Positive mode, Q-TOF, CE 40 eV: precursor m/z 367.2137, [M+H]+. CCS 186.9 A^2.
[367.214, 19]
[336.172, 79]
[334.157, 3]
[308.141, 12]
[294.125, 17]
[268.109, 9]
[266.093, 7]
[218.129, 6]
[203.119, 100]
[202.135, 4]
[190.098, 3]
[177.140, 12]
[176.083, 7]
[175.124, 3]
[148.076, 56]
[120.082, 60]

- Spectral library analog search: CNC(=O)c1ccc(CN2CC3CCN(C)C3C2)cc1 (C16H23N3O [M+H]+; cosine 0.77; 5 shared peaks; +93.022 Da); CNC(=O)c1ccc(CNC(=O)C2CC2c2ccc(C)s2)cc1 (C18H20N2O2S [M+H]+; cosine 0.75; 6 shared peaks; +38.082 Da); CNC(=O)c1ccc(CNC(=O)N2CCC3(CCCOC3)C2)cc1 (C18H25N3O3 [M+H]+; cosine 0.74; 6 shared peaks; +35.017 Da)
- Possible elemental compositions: C21H26N4O2 (+2.3 ppm), C18H36ClO3P (-7.2 ppm), C19H36Cl2O2 (-7.7 ppm), C15H31ClN4O4 (+8.3 ppm), C14H31N4O5P (+8.8 ppm); 40 CHNOPSFCl formulas within 10 ppm
- Molecular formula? C21H26N4O2
- Main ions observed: 336.172 C20H22N3O2+, 294.125 C17H16N3O2+, 203.119 C12H15N2O+, 148.076 C9H10NO+, 120.082 C8H10N+
- functional_groups: amide, benzene ring, pyridine, piperidine
- Can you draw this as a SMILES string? CNC(=O)c1ccc(CNC(=O)c2ccc(N3CCC(C)CC3)nc2)cc1
- Give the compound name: N-{[4-(methylcarbamoyl)phenyl]methyl}-6-(4-methylpiperidin-1-yl)pyridine-3-carboxamide
